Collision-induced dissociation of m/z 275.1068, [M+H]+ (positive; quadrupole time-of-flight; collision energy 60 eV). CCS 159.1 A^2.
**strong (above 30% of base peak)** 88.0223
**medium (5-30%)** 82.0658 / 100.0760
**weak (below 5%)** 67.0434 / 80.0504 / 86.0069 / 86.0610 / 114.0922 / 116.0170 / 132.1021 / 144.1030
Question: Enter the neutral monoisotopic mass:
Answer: 274.0987
Question: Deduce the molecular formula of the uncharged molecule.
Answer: C11H18N2O4S
Question: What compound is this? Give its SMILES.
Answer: COC1CC(CO)N(C(=O)CN2CSCC2=O)C1
